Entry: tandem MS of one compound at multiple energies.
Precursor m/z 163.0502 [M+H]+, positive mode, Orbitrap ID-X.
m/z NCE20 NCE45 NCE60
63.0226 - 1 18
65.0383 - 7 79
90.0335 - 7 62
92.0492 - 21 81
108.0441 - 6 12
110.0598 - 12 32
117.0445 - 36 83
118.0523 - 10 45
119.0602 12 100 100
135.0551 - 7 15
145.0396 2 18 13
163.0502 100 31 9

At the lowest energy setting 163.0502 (C8H7N2O2+) is the base peak; at the highest, 119.0602 (C7H7N2+) is.
{"fragments": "145.0396 C8H5N2O+; 135.0551 C7H7N2O+; 119.0602 C7H7N2+; 118.0523 C7H6N2+; 117.0445 C7H5N2+", "formula": "C8H6N2O2", "smiles": "c1(C(=O)O)c[nH]c2ncccc12"}
